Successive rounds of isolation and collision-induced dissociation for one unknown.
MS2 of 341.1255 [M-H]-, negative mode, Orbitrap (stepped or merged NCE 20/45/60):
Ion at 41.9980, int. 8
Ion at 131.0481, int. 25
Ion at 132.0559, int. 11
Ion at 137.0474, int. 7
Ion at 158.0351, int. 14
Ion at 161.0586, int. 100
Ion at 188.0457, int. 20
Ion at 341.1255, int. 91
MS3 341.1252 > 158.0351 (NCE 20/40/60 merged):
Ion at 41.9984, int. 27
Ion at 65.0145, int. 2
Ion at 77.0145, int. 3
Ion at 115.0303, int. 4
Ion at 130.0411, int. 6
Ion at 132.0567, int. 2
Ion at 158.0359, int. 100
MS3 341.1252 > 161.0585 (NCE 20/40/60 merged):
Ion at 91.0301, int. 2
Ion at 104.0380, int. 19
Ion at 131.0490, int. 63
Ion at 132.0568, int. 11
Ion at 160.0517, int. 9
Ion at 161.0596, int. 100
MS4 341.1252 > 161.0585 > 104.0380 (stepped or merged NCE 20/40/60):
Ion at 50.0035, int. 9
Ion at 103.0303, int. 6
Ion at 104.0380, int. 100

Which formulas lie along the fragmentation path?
C17H17N4O4- -(C9H13NO3)-> C8H4N3O-
C17H17N4O4- -(C9H10NO3)-> C8H7N3O- -(C2H3NO)-> C6H4N2-
{"formula": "C17H18N4O4", "smiles": "Cc1cc(=O)c(OCC(=O)Nc2ccc3nc(CO)[nH]c3c2)cn1C"}
